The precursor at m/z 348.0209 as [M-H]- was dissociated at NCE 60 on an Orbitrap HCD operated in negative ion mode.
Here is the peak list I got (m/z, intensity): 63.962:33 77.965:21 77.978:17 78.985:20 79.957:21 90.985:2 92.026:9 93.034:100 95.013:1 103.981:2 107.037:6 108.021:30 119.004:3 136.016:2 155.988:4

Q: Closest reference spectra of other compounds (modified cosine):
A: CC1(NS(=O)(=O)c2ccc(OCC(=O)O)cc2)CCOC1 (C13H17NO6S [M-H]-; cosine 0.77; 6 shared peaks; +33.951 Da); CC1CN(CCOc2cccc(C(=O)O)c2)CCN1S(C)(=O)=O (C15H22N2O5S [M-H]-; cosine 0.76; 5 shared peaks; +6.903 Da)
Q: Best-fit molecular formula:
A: C12H15NO7S2
Q: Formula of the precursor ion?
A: C12H14NO7S2-
Q: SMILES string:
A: S(=O)(=O)(NC1(C)CCS(=O)(=O)C1)c1ccc(O)c(C(=O)O)c1
